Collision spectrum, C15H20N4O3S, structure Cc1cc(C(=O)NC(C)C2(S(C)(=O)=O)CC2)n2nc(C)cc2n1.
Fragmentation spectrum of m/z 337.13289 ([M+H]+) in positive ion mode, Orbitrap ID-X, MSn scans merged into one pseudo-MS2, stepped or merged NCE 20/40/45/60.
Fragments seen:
strong (>30%): 121.07586 148.08673 [C8H10N3+] 337.13292 [C15H21N4O3S+]
medium (5-30%): 53.03852 62.98968 [CH3OS+] 64.01808 67.02894 67.05394 [C5H7+] 80.04930 [C5H6N+] 81.00020 [CH5O2S+] 81.04461 85.06452 105.04458 125.07075 133.06331 [C7H7N3+] 146.07111 [C8H8N3+] 147.04732 [C6H11O2S+] 191.09262 [C9H11N4O+] 192.07663
weak (<5%): 54.03377 [C3H4N+]
